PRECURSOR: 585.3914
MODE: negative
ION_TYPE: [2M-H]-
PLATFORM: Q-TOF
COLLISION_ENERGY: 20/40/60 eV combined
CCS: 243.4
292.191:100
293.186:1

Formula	C17H27NO3
Fragments	292.191 C17H26NO3-
Rdbe	5
